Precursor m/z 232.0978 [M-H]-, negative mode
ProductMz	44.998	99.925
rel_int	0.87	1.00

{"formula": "C13H15NO3", "precursor_ion": "C13H14NO3-", "fragments": "44.998 CHO2-", "smiles": "CN1C(=O)CCC(C(=O)O)C1c1ccccc1", "instrument": "Orbitrap ID-X", "collision_energy": "60% (normalized)"}
